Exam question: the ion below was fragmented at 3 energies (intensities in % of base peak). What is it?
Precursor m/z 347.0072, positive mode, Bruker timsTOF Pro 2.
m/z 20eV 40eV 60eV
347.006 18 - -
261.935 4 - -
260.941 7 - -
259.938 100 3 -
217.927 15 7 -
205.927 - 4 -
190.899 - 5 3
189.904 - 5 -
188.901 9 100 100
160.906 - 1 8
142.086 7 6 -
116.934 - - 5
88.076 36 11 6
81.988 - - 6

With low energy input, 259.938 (C8H7BrNO2S+) is the prominent product ion; with high energy input, 188.901 (C5H2BrOS+) is.
Q: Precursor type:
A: [M+H]+
Q: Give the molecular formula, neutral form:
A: C12H15BrN2O3S
Q: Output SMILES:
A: O=C(NCCC(=O)N1CCOCC1)c1cc(Br)cs1
